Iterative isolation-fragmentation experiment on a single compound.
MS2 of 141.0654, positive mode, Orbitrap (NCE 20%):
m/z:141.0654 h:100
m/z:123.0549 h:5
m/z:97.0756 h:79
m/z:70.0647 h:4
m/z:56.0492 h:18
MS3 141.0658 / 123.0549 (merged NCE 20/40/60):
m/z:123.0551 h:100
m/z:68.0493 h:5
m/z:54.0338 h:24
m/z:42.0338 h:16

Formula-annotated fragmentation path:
C6H9N2O2+, minus H2O gives C6H7N2O+
What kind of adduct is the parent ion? [M+H]+. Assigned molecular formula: C6H8N2O2. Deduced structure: Cc1cnn(C)c1C(=O)O.
